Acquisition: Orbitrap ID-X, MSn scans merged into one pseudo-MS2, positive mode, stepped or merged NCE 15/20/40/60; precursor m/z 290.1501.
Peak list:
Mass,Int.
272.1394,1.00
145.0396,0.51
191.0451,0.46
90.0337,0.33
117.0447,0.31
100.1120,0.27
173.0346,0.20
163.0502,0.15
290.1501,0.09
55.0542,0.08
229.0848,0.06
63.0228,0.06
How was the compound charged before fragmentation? [M+H]+
Possible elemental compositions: C15H19N3O3 (+0.6 ppm), C13H21F2N3S (+1.4 ppm), C8H19N9OS (-1.7 ppm), C10H22F3N3OS (-2.6 ppm), C12H20FN3O4 (-3.3 ppm); 10 CHNOPSFCl formulas within 5 ppm
Molecular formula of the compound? C15H19N3O3
What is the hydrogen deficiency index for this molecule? 8
Structure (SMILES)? CCN(CC(C)(C)O)C(=O)c1n[nH]c(=O)c2ccccc12
